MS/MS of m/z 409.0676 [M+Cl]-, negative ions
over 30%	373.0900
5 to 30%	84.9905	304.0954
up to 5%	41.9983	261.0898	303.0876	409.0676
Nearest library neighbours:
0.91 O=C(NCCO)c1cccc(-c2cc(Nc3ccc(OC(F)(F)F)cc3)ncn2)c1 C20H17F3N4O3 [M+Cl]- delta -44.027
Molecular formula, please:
C18H13F3N4O2
Identify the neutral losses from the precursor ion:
ClH (hydrogen chloride) to 373.0900
What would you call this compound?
GNF-2
Predicted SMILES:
NC(=O)c1cccc(-c2cc(Nc3ccc(OC(F)(F)F)cc3)ncn2)c1
Instrument:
Orbitrap ID-X
Energy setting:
merged NCE 15/20/60
